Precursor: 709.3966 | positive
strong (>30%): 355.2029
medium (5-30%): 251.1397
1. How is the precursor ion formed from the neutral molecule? [2M+H]+
2. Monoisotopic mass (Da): 354.1943
3. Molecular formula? C21H26N2O3
4. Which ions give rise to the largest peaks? 355.2029 C21H27N2O3+, 251.1397 C13H19N2O3+
5. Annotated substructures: amide; methoxy; benzene ring
6. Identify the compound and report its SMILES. CCCCN(C(=O)c1cc(C(N)=O)ccc1OC)C(C)c1ccccc1
7. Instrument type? Bruker timsTOF Pro 2
8. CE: 20 eV
9. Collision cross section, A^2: 262.1
